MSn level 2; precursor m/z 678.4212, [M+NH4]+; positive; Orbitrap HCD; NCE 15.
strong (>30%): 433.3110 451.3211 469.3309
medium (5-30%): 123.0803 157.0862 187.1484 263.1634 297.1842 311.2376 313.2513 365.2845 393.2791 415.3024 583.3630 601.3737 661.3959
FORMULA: C37H56O10
SMILES: CC(=O)OC1CC23CC24CCC(OC2OCC(O)C(O)C2O)C(C)(C)C4CCC3C2(C)CC3OC4(CC(C)C3C12C)OCC1(C)OC14
